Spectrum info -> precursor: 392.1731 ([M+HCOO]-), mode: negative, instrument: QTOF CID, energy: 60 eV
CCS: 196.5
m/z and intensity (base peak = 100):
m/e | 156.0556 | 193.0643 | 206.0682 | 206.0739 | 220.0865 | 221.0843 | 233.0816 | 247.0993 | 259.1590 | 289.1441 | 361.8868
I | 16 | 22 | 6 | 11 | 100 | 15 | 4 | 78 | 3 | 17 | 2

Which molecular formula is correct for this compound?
C20H21N5O
Canonical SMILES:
CNC(=O)C1CCCN(c2cc(C)c(C#N)c3nc4ccccc4n23)C1
